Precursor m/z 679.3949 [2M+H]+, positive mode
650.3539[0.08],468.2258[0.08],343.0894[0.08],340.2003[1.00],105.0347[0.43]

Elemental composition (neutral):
C20H25N3O2
Can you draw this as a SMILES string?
N#CC1(CNC(=O)C2CCN(C(=O)c3ccccc3)C2)CCCCC1
Instrument:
Bruker timsTOF Pro 2
Which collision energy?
60 eV
Collision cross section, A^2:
260.3
